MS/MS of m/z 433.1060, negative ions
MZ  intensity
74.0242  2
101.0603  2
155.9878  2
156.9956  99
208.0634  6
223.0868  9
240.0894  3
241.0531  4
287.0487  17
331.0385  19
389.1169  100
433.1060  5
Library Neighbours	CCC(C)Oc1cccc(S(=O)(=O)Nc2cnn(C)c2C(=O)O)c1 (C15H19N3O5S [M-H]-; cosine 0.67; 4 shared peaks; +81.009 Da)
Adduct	[M-H]-
Candidate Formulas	C22H23ClO7 (+0.1 ppm), C16H16ClFN10O2 (+0.6 ppm), C19H24ClFO8 (-2.5 ppm), C20H22N2O7S (-3.4 ppm); 138 CHNOPSFCl formulas within 5 ppm
Formula	C20H22N2O7S
Fragments	389.1169 C19H21N2O5S-; 331.0385 C15H11N2O5S-; 287.0487 C14H11N2O3S-; 241.0531 C11H13O4S-; 156.9956 C6H5O3S-
Class	Benzenoids > Benzene and substituted derivatives > Benzoic acids and derivatives
Smiles	CC(C)(C)C(=O)Oc1ccc(S(=O)(=O)Nc2ccccc2C(=O)NCC(=O)O)cc1
Name	Sivelestat
Instrument	Orbitrap ID-X
Collision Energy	NCE 30
